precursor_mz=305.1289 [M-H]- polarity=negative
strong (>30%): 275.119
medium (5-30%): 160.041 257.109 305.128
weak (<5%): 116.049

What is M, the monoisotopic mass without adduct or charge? 306.1368
Which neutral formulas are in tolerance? C19H18N2O2 (-2.1 ppm), C18H23ClO2 (-8.1 ppm), C14H24ClFN2S (+9.5 ppm); 33 CHNOPSFCl formulas within 10 ppm
Which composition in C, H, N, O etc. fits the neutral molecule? C19H18N2O2
Precursor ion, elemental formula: C19H17N2O2-
Can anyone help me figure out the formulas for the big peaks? 275.119 C18H15N2O-; 257.109 C18H13N2-; 160.041 C9H6NO2-
What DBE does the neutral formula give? 12
Compound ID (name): [2-(1H-indole-7-carbonyl)-1,2,3,4-tetrahydroisoquinolin-1-yl]methanol
Q: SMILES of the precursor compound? c1cc(C(=O)N2CCc3ccccc3C2CO)c2[nH]ccc2c1
MS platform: Bruker timsTOF Pro 2
CE: 20 eV
Collision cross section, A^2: 171.2
